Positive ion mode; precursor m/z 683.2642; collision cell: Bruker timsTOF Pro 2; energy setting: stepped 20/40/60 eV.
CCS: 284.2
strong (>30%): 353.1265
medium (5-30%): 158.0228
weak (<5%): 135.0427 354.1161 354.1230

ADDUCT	[2M+Na]+
FORMULA	C18H19FN2O3
SMILES	O=C(O)c1cccnc1CN1CCC(Oc2ccc(F)cc2)CC1
